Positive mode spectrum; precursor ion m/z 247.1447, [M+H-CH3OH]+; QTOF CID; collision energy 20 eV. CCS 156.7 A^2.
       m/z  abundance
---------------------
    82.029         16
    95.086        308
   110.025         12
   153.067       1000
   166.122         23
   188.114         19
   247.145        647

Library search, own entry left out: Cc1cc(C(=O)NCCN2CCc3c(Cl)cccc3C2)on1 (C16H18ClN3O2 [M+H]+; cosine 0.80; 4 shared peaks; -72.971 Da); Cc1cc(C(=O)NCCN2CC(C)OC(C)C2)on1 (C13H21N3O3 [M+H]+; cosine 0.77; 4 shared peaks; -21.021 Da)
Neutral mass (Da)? 278.1630
Identify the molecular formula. C15H22N2O3
Exercise: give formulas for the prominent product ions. 153.067 C7H9N2O2+, 95.086 C7H11+
What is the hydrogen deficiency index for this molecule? 6
Notes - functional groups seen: amide; methoxy
SMILES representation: COCCN(CC1CC=CCC1)C(=O)c1cc(C)no1
